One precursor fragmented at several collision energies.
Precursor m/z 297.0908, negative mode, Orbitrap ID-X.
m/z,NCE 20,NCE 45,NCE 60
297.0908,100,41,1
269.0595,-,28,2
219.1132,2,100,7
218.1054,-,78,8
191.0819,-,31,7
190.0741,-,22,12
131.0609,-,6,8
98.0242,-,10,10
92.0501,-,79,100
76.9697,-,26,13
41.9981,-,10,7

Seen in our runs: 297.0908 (C13H17N2O4S-) tops the low-energy scan, 92.0501 (C6H6N-) tops the high-energy scan.
{"adduct": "[M-H]-", "formula": "C13H18N2O4S", "smiles": "CS(=O)(=O)Nc1ccc(C(=O)NCC2(O)CCC2)cc1"}
